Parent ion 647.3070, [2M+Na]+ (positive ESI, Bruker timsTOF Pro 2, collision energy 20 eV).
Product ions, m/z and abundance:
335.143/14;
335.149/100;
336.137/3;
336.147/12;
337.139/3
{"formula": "C17H20N4O2"}
